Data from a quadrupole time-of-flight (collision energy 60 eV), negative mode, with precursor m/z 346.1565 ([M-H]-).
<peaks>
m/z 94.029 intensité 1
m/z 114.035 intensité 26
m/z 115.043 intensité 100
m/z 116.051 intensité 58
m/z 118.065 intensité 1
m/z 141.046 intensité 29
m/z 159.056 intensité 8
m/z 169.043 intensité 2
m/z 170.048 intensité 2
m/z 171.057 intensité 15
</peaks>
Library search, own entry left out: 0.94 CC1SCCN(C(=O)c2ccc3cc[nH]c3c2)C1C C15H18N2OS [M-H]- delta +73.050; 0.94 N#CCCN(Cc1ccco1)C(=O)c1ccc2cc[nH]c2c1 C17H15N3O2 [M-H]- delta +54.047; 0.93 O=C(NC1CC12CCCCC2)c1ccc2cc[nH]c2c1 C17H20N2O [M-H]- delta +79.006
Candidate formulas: C21H21N3O2 (+1.2 ppm), C15H23F2N3O4 (-5.4 ppm), C17H17N9 (+8.9 ppm), C9H18F5N9 (+9.3 ppm); 51 CHNOPSFCl formulas within 10 ppm
Which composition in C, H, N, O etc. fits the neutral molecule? C21H21N3O2
What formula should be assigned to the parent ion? C21H20N3O2-
Product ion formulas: 141.046 C9H5N2-, 116.051 C8H6N-, 115.043 C8H5N-
What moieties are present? amide, benzene ring, indole
Inferred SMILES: O=C(NC(Cc1ccccc1)C(=O)NC1CC1)c1ccc2cc[nH]c2c1
